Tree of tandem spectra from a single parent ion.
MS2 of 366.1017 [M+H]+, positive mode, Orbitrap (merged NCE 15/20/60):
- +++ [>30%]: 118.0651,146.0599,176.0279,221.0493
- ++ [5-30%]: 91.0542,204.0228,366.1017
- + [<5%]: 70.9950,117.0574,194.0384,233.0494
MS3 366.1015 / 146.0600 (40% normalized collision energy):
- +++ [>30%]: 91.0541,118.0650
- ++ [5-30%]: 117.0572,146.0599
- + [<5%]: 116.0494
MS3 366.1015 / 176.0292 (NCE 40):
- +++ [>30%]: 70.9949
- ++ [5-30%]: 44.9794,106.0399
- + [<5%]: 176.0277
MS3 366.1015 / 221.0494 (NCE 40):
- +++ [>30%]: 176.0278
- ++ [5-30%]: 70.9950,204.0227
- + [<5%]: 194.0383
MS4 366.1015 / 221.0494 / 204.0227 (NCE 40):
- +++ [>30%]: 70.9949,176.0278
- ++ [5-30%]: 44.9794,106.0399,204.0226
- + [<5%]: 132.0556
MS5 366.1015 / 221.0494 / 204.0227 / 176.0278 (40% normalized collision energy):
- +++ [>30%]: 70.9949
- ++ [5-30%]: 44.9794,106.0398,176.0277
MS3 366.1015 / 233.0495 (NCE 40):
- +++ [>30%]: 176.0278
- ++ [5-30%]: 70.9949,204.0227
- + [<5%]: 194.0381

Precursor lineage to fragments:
C18H16N5O2S+, minus C9H8N4OS gives C9H8NO+
C18H16N5O2S+, minus C9H7NO gives C9H9N4OS+, minus H3N gives C9H6N3OS+, minus CO gives C8H6N3S+
C18H16N5O2S+, minus C8H7NO gives C10H9N4OS+
Give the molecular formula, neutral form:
C18H15N5O2S
Report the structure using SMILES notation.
O=C(Cc1csc(-c2ncccn2)n1)NCc1ccc2c(c1)CC(=O)N2
